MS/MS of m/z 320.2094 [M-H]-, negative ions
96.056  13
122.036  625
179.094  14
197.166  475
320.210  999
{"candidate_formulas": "C16H27N5O2 (+0.6 ppm), C16H35NOS2 (+2.1 ppm), C13H28FN5O3 (-2.9 ppm), C14H26F3N5 (+8.2 ppm), C13H31N5O2S (-9.9 ppm); 10 CHNOPSFCl formulas within 10 ppm", "formula": "C16H27N5O2", "precursor_ion": "C16H26N5O2-", "fragments": "197.166 C11H21N2O-, 122.036 C5H4N3O-", "groups": "amide, piperazine", "smiles": "CC1CN(C(=O)C(C)(C)C)CC(C)N1C(=O)Cc1cnnn1C", "instrument": "Bruker timsTOF Pro 2", "collision_energy": "20 eV", "ccs": "185.8"}
